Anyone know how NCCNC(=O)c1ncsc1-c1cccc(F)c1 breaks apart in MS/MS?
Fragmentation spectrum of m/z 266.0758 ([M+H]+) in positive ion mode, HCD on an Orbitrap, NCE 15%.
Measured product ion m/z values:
{249.0497, 100.0} [C12H10FN2OS+] {266.0764, 18.4} [C12H13FN3OS+] {248.0659, 7.7} [C12H11FN3S+]
